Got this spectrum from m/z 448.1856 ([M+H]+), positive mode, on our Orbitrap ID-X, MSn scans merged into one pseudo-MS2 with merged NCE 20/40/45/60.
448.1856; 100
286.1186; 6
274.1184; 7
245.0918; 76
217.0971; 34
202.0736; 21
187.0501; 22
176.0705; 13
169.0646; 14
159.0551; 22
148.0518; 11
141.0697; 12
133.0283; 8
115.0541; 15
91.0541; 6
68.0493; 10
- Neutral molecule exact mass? 447.1794
- Possible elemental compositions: C16H30ClF3N5O2P (+1.2 ppm), C25H25N3O5 (-2.5 ppm), C20H29Cl2F2N5 (+3.4 ppm); 94 CHNOPSFCl formulas within 5 ppm
- State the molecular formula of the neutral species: C25H25N3O5
- Note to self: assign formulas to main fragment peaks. 245.0918 C13H13N2O3+, 217.0971 C12H13N2O2+, 159.0551 C9H7N2O+
- Structural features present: lactone, amide, methoxy, benzene ring, piperidine, pyrazole
- Annotated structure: COc1ccc(OC)c(-c2cc(C(=O)N3CCC4(CC3)OC(=O)c3ccccc34)n(C)n2)c1
